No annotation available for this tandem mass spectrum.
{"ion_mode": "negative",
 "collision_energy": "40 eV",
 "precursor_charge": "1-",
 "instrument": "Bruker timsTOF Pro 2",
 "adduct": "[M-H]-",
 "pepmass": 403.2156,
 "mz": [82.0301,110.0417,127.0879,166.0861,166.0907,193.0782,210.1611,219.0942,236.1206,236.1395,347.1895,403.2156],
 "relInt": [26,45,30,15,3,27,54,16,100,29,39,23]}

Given [M-H]-, one obtains M = 403.2156 + 1.0073 = 404.2229 Da.
Formula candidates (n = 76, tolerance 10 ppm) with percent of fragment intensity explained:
C14H29FN10OS -0.4 ppm, 100%
C21H29FN4O3 +1.3 ppm, 100%
C16H30ClFN8O +3.4 ppm, 96%
C15H30FN8O2P +3.8 ppm, 100%
Rather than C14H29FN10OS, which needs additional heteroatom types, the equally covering C21H29FN4O3 is selected (+1.3 ppm, RDBE 9).
Can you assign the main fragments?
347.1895 C18H24FN4O2-, loss of C3H4O
236.1206 C12H15FN3O-, loss of C9H13NO2
210.1611 C11H20N3O-, loss of C10H8FNO2
127.0879 C6H11N2O-, loss of C15H17FN2O2
110.0417 C6H5FN-, loss of C15H23N3O3
Which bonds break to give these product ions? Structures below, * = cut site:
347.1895 *N1CCCCC1C(=O)N1CCN(CC(=O)Nc2ccc(F)cc2)CC1
236.1206 *N1CCN(CC(=O)Nc2ccc(F)cc2)CC1
210.1611 *CN1CCN(C(=O)C2CCCCN2*)CC1
110.0417 *Nc1ccc(F)cc1
Correct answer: CCC(=O)N1CCCCC1C(=O)N1CCN(CC(=O)Nc2ccc(F)cc2)CC1 with formula C21H29FN4O3
The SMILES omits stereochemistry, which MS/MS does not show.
